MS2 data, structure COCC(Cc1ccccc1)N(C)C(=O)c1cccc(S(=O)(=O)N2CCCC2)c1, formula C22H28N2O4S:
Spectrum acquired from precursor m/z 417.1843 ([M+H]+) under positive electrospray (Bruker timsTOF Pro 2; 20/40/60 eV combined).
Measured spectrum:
peaks = [(91.0548, 14), (105.0340, 17), (117.0704, 25), (168.9961, 14), (238.0540, 15), (269.0960, 15), (385.1590, 100), (417.1849, 27)]
Collision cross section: 194.8
